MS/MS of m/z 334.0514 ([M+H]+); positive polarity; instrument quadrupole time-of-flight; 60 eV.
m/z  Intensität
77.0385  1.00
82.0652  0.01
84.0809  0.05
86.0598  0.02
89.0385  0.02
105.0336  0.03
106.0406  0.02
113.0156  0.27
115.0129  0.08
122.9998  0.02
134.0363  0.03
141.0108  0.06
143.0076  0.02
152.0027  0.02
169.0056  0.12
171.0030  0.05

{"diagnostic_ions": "105.0336 = benzoyl, 77.0385 = phenyl", "formula": "C13H16ClNO5S", "rdbe": "6", "groups": "carboxylic acid, alcohol, sulfonamide, benzene ring, pyrrolidine, aryl chloride", "smiles": "Cc1c(Cl)cc(S(=O)(=O)N2CCC(O)C2C)cc1C(=O)O"}
